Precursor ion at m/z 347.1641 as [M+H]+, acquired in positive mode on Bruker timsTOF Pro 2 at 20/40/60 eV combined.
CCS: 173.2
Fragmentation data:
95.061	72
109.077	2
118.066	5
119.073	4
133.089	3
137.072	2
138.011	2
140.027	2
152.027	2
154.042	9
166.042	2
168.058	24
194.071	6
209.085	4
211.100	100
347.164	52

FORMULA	C18H23ClN4O
SMILES	CC1CN(c2cccc(Cl)c2)CCN1C(=O)CCc1cnn(C)c1
